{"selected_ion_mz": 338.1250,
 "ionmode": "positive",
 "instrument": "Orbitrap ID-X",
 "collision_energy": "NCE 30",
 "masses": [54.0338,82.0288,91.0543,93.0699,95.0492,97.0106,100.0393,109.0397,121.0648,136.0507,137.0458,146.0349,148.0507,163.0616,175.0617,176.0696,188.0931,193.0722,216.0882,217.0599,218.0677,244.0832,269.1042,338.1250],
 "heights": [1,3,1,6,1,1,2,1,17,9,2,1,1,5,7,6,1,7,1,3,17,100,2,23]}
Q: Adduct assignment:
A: [M+H]+
Q: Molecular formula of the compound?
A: C17H15N5O3
Q: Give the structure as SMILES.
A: O=c1c2cnn(CCOc3ccccc3)c2ncn1Cc1ccon1
